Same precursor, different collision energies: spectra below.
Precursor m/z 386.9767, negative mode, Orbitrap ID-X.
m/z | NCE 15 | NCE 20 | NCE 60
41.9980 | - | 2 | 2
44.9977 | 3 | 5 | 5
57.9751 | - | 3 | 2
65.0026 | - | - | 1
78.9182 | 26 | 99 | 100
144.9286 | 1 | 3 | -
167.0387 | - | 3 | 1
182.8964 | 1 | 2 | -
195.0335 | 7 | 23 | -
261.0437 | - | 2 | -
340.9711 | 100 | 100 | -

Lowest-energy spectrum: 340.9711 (C11H10BrN4O2S-) on top. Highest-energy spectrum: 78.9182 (Br-) on top.
adduct: [M+HCOO]-
formula: C11H11BrN4O2S
smiles: s1c(C)nnc1N1CC(NC(=O)c2ccc(Br)o2)C1
